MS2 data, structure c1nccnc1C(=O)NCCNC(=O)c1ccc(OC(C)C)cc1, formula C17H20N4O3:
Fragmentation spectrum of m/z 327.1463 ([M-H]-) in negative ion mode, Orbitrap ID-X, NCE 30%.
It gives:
41.998 (100) (CNO-)
122.035 (78)
148.040 (4) (C8H6NO2-)
148.052 (5) (C7H6N3O-)
178.086 (32)
327.145 (58) (C17H19N4O3-)
